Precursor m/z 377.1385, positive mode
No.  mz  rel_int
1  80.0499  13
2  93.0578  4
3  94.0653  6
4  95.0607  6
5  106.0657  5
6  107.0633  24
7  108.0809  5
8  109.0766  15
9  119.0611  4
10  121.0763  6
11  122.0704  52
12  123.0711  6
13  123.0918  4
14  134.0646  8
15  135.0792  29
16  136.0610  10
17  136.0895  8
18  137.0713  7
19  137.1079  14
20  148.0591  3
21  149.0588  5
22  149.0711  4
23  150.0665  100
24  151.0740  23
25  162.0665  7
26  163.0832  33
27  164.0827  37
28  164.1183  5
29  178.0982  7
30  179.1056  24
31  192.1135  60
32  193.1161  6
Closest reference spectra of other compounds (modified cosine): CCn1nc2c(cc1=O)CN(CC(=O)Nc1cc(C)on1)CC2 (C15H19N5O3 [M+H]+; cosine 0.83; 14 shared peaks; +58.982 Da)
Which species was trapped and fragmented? [M+H]+
Which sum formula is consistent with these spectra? C18H21ClN4O3
Which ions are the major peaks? 192.1135 C10H14N3O+, 164.0827 C8H10N3O+, 150.0665 C7H8N3O+, 137.1079 C8H13N2+, 137.0713 C7H9N2O+, 122.0704 C6H8N3+, 109.0766 C6H9N2+, 80.0499 C5H6N+
Annotated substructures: amide; methoxy; tertiary amine; benzene ring; aryl chloride
What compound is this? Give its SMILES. CCn1nc2c(cc1=O)CN(CC(=O)Nc1cc(Cl)ccc1OC)CC2
Instrument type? Bruker timsTOF Pro 2
Collision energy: 60 eV
CCS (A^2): 202.0
